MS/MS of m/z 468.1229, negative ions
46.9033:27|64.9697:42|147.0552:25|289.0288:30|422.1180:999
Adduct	[M+HCOO]-
Neutral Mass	423.1253
Formula	C22H21N3O4S
Fragments	422.1180 C22H20N3O4S-, 64.9697 HO2S-
Rdbe	14
Groups	lactam, sulfonamide, benzene ring, pyridine
Smiles	Cc1ccc(CNS(=O)(=O)c2ccc3c(c2)C(=O)N(C)c2ncccc2O3)cc1C
Name	N-(3,4-dimethylbenzyl)-11-methyl-10-oxo-10,11-dihydropyrido[3,2-b][1,4]benzoxazepine-8-sulfonamide
Instrument	Orbitrap ID-X
Collision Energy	NCE 30%
